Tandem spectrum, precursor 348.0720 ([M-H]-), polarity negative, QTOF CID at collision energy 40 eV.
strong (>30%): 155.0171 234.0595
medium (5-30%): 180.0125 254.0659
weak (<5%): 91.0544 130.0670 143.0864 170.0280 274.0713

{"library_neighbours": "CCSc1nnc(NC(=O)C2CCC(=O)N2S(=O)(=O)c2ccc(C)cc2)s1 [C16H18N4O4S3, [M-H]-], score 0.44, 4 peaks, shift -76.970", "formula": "C14H17F2NO5S", "fragments": "254.0659 C12H13FNO2S-; 234.0595 C12H12NO2S-; 180.0125 C8H6NO2S-; 170.0280 C7H8NO2S-; 155.0171 C7H7O2S-", "rdbe": "6", "smiles": "Cc1c(C(=O)O)cccc1S(=O)(=O)N1CCC(F)(F)C(CO)C1"}
